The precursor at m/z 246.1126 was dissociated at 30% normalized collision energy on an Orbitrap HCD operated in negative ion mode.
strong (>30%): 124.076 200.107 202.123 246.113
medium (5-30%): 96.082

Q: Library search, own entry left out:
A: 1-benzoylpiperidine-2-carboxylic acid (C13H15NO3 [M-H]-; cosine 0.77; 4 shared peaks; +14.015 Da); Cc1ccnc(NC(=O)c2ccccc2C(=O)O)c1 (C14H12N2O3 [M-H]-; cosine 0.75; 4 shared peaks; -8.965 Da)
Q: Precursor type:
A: [M-H]-
Q: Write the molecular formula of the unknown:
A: C14H17NO3
Q: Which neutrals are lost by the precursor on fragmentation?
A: CO2 (carbon dioxide) to 202.123; CH2O2 (formic acid (or H2O + CO)) to 200.107
Q: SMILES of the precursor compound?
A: CC1(C(=O)O)CCCCN1C(=O)c1ccccc1
